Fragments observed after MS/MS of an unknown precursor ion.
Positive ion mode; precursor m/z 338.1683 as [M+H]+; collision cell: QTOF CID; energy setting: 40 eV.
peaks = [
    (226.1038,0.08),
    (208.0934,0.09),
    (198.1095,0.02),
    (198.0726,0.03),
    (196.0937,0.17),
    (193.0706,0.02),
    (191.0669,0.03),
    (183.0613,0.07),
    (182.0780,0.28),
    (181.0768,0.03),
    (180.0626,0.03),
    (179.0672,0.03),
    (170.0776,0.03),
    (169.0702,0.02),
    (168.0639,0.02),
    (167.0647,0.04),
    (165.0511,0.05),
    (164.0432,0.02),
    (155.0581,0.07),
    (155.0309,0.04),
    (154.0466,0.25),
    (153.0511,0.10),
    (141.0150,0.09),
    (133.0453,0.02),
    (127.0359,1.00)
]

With [M+H]+ as the ion type, we get M = 338.1683 - 1.0073 = 337.1610.
Taking C17H21F2N3O2 from the 36 candidates at 10 ppm (+2.5 ppm error, RDBE 8).
Annotated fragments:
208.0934 C12H12F2N+, loss of C5H10N2O2
196.0937 C11H12F2N+, loss of C6H10N2O2
182.0780 C10H10F2N+, loss of C7H12N2O2
154.0466 C8H6F2N+, loss of C9H16N2O2
153.0511 C9H7F2+, loss of C8H15N3O2
141.0150 C7H3F2O+, loss of C10H19N3O
127.0359 C7H5F2+, loss of C10H17N3O2
Cleaved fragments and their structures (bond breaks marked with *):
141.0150 *OC(*)c1ccc(F)c(F)c1
127.0359 *C(*)c1ccc(F)c(F)c1
The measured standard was rac-N-(2-cyanoethyl)-2-{[(2R,3S)-2-(3,4-difluorophenyl)oxolan-3-yl]amino}-N-methylpropanamide (C17H21F2N3O2), SMILES CC(NC1CCOC1c1ccc(F)c(F)c1)C(=O)N(C)CCC#N.
